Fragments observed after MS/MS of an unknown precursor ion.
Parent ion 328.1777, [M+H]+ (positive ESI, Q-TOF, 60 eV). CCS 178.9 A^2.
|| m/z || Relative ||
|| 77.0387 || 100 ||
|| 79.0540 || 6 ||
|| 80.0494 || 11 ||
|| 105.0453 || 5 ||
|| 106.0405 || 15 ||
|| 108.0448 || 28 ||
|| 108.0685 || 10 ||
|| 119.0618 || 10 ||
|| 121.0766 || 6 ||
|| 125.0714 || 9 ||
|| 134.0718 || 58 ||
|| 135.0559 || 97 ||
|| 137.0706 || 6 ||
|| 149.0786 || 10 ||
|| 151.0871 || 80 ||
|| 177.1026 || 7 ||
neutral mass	327.1695
fragments	151.0871 C8H11N2O+, 135.0559 C7H7N2O+, 134.0718 C7H8N3+
formula	C17H21N5O2
rdbe	10
smiles	COc1ccnc(N2CCN(C(=O)c3cc(C4CC4)[nH]n3)CC2)c1
